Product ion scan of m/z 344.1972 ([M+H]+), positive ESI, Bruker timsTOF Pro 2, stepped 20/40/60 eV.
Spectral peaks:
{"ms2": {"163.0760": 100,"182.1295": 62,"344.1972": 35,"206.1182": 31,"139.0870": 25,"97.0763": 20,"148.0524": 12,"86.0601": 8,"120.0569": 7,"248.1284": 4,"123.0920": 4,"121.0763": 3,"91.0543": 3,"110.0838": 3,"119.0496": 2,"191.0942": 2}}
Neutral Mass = 343.1896
Precursor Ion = C19H26N3O3+
Formula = C19H25N3O3
Smiles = Cc1n[nH]c(C)c1C1COCCN1C(=O)c1ccc(C(C)C)cc1O
